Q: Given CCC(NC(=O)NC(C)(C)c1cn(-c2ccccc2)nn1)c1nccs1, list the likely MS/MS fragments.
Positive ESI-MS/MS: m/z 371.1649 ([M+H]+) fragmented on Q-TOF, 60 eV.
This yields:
# over 30%
126.037 [C6H8NS+], 77.039 [C6H5+], 143.073, 104.050
# 5 to 30%
98.006 [C4H4NS+], 158.097, 115.054, 157.089
Collision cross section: 190.6
